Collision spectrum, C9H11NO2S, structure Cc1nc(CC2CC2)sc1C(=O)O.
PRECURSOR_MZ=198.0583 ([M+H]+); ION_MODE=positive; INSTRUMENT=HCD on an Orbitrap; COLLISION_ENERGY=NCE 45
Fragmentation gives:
(44.049 14%)
(55.054 8%) <C4H7+>
(69.987 8%)
(72.002 11%)
(83.012 8%)
(85.010 11%)
(100.021 20%) <C4H6NS+>
(110.006 10%) <C5H4NS+>
(112.021 9%) <C5H6NS+>
(113.029 13%) <C5H7NS+>
(116.049 6%)
(117.057 7%)
(128.016 15%) <C5H6NOS+>
(156.011 80%) <C6H6NO2S+>
(157.019 100%) <C6H7NO2S+>
(183.035 13%) <C8H9NO2S+>
(198.058 7%) <C9H12NO2S+>
